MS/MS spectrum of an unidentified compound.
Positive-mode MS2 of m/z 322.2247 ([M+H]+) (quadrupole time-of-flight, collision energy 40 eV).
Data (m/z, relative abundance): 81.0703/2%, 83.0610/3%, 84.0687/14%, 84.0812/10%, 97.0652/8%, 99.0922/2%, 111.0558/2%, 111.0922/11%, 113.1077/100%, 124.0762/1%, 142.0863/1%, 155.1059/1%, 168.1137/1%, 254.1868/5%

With [M+H]+ as the ion type, we get M = 322.2247 - 1.0073 = 321.2174.
Mass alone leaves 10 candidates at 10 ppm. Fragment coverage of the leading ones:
C16H27N5O2 +3.0 ppm, 100%
C11H28ClN9 +5.6 ppm, 96%
C11H25F2N9 -8.3 ppm, 96%
m/z 142.0863 cannot arise from C11H28ClN9, but from C16H27N5O2 it is readily C7H12NO2+.
The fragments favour C16H27N5O2 (+3.0 ppm; RDBE 6).
Top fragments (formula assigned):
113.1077 C6H13N2+, loss of C10H15N3O2
111.0922 C6H11N2+, loss of C10H17N3O2
97.0652 C6H9O+, loss of C10H19N5O
84.0812 C5H10N+, loss of C11H18N4O2
84.0687 C4H8N2+, loss of C12H20N3O2
Pieces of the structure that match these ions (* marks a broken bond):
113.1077 *C1CN(*)CCN1CC
111.0922 *C1CN(*)CCN1CC
97.0652 *CCC1CCCO1
Annotated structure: 4-ethyl-3-(1H-imidazol-2-yl)-N-[2-(oxolan-2-yl)ethyl]piperazine-1-carboxamide (C16H27N5O2), C1(CCNC(=O)N2CCN(CC)C(c3ncc[nH]3)C2)CCCO1
